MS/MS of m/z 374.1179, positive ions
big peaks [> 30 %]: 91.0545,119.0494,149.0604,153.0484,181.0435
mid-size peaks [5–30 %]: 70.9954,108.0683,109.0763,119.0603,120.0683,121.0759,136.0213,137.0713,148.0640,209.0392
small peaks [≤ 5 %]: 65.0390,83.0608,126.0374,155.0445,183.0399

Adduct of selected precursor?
[M+H]+
Neutral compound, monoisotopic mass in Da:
373.1096
What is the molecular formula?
C18H19N3O4S
Assign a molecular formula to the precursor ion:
C18H20N3O4S+
Signature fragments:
91.0545 = benzyl/tropylium
Chemical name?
N-[2-(1,3-dioxaindan-5-yl)ethyl]-2-[2-(2-oxopyrrolidin-1-yl)-1,3-thiazol-4-yl]acetamide
Elucidated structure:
O=C(Cc1csc(N2CCCC2=O)n1)NCCc1ccc2c(c1)OCO2
Instrument:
Bruker timsTOF Pro 2
Energy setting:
60 eV
CCS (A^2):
174.6
